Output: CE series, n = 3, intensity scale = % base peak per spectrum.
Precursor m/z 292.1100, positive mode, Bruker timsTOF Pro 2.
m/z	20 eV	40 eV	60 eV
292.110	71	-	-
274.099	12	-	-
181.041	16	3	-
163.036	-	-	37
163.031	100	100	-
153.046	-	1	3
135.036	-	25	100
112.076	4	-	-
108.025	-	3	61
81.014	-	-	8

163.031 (C8H4FN2O+) dominates at low energy and 135.036 (C7H4FN2+) at high energy.
Q: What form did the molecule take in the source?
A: [M+H]+
Q: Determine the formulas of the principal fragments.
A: 274.099 C14H13FN3O2+, 163.031 C8H4FN2O+, 135.036 C7H4FN2+
Q: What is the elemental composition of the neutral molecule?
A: C14H14FN3O3
Q: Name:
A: 1-(6-fluoro-1H-1,3-benzodiazole-4-carbonyl)piperidine-3-carboxylic acid
Q: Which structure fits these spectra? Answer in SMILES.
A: O=C(O)C1CCCN(C(=O)c2cc(F)cc3[nH]cnc23)C1
